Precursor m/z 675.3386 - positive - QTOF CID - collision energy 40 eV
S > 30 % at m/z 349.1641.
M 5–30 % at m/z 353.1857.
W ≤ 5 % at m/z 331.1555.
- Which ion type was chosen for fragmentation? [2M+Na]+
- Molecule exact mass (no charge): 326.1743
- Determine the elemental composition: C18H22N4O2
